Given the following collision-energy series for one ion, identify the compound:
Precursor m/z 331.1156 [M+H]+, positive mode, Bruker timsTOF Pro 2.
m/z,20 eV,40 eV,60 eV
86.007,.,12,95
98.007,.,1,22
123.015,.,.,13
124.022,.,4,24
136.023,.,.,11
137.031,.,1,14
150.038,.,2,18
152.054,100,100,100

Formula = C14H22N2O3S2
Smiles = COCC1(S(=O)(=O)NC2(c3nccs3)CCCC2)CC1C
